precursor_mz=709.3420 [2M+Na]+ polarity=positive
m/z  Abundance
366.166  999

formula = C16H21N7O2
instrument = Bruker timsTOF Pro 2
collision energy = 40 eV
ccs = 266.4
